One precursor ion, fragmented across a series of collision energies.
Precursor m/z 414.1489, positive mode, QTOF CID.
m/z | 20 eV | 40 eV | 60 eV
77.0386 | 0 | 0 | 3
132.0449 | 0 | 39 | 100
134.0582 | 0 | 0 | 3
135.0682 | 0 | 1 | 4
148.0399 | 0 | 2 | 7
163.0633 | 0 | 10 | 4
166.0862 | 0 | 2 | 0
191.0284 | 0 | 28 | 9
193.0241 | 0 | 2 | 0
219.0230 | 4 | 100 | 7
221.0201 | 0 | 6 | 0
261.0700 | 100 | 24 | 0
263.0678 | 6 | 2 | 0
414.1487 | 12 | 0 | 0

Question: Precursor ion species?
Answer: [M+H]+
Question: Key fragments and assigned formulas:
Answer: 191.0284 C9H7N2OS+; 132.0449 C8H6NO+
Question: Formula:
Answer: C21H23N3O4S
Question: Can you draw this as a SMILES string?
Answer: CCCn1c(SCC(=O)Nc2ccc(OC)c(OC)c2)nc2ccccc2c1=O
